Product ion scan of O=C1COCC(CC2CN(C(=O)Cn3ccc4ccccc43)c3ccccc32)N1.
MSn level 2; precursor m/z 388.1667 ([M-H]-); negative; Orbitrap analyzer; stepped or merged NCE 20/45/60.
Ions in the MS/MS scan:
388.166, int 100 / 173.071, int 53 / 156.045, int 52
74.024, int 36 / 58.029, int 14 / 116.050, int 12
41.998, int 9 / 156.081, int 7 / 128.050, int 6
231.113, int 6 / 112.040, int 5 / 172.076, int 5
158.060, int 4
